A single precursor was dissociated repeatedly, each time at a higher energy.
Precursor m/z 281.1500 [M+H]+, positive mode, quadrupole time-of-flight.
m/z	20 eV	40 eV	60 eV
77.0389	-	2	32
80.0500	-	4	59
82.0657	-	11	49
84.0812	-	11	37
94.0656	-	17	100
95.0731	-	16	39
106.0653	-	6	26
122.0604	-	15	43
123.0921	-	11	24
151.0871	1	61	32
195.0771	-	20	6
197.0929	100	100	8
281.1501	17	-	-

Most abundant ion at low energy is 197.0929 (C9H13N2O3+); at high energy it is 94.0656 (C6H8N+).
Question: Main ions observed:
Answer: 197.0929 C9H13N2O3+; 195.0771 C9H11N2O3+; 151.0871 C8H11N2O+; 123.0921 C7H11N2+; 122.0604 C7H8NO+; 106.0653 C7H8N+; 95.0731 C6H9N+; 94.0656 C6H8N+
Question: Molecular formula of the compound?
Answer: C14H20N2O4
Question: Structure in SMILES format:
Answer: CCCCC(=O)N1CCC(c2cc(C(=O)O)on2)CC1
Question: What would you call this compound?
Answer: 3-(1-pentanoylpiperidin-4-yl)-1,2-oxazole-5-carboxylic acid
